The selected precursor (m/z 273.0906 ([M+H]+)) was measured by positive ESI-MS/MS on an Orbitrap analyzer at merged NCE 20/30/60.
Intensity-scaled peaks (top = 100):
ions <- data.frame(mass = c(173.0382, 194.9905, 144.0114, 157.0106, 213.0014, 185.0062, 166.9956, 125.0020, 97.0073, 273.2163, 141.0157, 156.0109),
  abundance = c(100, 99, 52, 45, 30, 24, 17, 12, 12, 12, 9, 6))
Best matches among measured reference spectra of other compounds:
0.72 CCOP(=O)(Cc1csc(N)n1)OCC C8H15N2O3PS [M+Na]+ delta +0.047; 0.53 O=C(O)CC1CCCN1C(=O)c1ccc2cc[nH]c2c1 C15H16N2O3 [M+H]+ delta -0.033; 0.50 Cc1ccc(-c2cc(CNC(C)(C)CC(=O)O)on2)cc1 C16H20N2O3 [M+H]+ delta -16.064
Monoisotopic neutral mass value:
272.0831
Which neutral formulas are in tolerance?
C9H10F2N6O2 (0.0 ppm), C11H16N2O4S (+0.9 ppm), C12H12N6S (-4.0 ppm); 19 CHNOPSFCl formulas within 5 ppm
Empirical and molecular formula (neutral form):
C11H16N2O4S
Name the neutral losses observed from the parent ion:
C5H8O2 (a Boc group, as isobutene + CO2) to 173.0382
What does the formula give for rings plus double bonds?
5
What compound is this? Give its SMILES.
CC(C)(C)OC(=O)NCCc1nc(C(=O)O)cs1
